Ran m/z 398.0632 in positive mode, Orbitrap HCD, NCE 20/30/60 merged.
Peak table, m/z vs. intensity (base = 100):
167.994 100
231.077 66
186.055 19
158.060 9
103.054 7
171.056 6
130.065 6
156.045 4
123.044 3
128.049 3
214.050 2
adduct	[M+H]+
formula	C19H15N3O3S2
class	Hydroxycinnamic acids and derivatives
smiles	COc1cc(C=C(C#N)C(N)=O)cc(CSc2nc3ccccc3s2)c1O
name	Tyrphostin AG 825
